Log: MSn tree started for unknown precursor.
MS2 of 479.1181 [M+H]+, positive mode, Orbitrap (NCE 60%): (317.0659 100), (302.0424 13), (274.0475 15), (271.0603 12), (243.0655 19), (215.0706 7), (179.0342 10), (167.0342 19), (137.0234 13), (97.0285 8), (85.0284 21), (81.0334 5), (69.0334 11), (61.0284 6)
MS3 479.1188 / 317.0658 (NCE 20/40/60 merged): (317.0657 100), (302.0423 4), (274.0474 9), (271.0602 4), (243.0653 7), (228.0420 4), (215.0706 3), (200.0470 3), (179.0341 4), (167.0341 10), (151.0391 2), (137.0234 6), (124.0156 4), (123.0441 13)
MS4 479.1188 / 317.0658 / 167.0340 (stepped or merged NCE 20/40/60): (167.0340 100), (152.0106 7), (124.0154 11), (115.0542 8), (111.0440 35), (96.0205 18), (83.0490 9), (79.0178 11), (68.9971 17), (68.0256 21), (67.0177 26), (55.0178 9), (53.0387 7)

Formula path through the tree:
C22H23O12+, minus C6H10O5 gives C16H13O7+
- So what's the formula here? C22H22O12
- Chemical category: Flavonoids / Flavonoid glycosides
- Structure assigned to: Rhamnetin 3-O-
- Suggested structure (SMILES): COc1cc(O)c2c(=O)c(OC3OC(CO)C(O)C(O)C3O)c(-c3ccc(O)c(O)c3)oc2c1
- Literature-reported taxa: Oxytropis strobilacea, Oxytropis racemosa
